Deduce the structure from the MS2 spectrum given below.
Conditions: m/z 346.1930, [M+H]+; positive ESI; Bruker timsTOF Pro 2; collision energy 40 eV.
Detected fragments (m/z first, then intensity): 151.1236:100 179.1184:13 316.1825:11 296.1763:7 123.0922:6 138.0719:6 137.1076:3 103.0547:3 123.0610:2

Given [M+H]+, one obtains M = 346.1930 - 1.0073 = 345.1857 Da.
Tolerance 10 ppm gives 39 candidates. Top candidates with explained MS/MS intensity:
C19H24FN3O2 +1.4 ppm, 100%
C16H25F2N3O3 -2.0 ppm, 100%
C19H27N3OS -5.1 ppm, 100%
Tie-break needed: C19H24FN3O2 = C16H25F2N3O3 on fragment coverage. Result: C19H24FN3O2 (+1.4 ppm, RDBE 9).
Diagnostic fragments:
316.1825 C18H23FN3O+, loss of formaldehyde (CH2O)
179.1184 C10H15N2O+, loss of C9H10FNO
138.0719 C8H9FN+, loss of C11H16N2O2
137.1076 C8H13N2+, loss of C11H12FNO2
123.0922 C7H11N2+, loss of C12H14FNO2
Parts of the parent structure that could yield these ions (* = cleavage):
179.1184 *C(=O)Cc1c(CC)nn(C)c1CC
137.1076 *c1c(CC)nn(C)c1CC
Result: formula C19H24FN3O2, SMILES C(C)c1nn(C)c(CC)c1CC(=O)NC1(c2ccccc2F)COC1
